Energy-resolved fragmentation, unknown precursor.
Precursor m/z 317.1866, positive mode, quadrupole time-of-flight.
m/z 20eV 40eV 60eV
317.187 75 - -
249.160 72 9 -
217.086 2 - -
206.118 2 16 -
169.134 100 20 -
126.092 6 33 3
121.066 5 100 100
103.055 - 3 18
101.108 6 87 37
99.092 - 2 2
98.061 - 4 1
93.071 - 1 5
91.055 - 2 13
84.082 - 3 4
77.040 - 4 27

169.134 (C9H17N2O+) is most intense at low collision energy but is overtaken by 121.066 (C8H9O+) at high collision energy.
ADDUCT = [M+H]+
FRAGMENTS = 249.160 C14H21N2O2+; 206.118 C12H16NO2+; 169.134 C9H17N2O+; 126.092 C7H12NO+; 121.066 C8H9O+; 103.055 C8H7+; 101.108 C5H13N2+; 91.055 C7H7+
FORMULA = C18H24N2O3
SMILES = Cc1ccc(CC(=O)N2CCCN(C(=O)C3CC3)CC2)cc1O
